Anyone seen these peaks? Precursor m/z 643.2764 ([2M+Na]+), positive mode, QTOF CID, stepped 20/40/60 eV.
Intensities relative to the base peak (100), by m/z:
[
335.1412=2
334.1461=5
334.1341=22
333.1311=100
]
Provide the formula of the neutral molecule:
C17H18N4O2
